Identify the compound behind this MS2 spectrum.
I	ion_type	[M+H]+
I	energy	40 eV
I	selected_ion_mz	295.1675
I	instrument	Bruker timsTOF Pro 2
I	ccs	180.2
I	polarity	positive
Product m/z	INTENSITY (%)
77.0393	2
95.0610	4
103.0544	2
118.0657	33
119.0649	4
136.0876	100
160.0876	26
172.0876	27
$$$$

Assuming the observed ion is [M+H]+, M is 295.1675 - 1.0073 = 294.1602 Da.
Candidates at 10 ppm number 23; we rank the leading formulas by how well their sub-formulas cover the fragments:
C13H19FN6O -0.7 ppm, 98%
C16H18N6 +3.2 ppm, 98%
C13H22N6S -8.3 ppm, 98%
C15H23ClN4 -3.1 ppm, 84%
C15H22N2O4 +7.7 ppm, 20%
Fragment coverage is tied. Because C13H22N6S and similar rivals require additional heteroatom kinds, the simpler C16H18N6 is chosen (+3.2 ppm; RDBE 11).
Candidate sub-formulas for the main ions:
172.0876 C10H10N3+, loss of C6H9N3
160.0876 C9H10N3+, loss of C7H9N3
136.0876 C7H10N3+, loss of C9H9N3
95.0610 C5H7N2+, loss of C11H12N4
Suggested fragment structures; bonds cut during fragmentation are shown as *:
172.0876 *Cc1nnc(-c2ccccc2)n1C
160.0876 *c1nnc(-c2ccccc2)n1C
136.0876 *CNc1cc(C)nc(C)n1
Structure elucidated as Cc1cc(NCc2nnc(-c3ccccc3)n2C)nc(C)n1; its formula is C16H18N6.
A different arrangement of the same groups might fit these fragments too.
